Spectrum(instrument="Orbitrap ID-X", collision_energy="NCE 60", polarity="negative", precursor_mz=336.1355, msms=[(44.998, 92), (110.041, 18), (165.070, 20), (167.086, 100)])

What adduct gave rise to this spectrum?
[M+HCOO]-
Formulas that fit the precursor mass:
C18H17N3O (+0.5 ppm), C8H15F2N9O (+1.8 ppm), C10H21N5O3S (+2.7 ppm), C13H17F4N3 (+4.9 ppm); 9 CHNOPSFCl formulas within 5 ppm
Best-fit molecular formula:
C18H17N3O
Write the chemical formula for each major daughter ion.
167.086 C13H11-; 165.070 C13H9-
Canonical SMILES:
c1ccccc1C(C(=O)Nc1cnn(C)c1)c1ccccc1
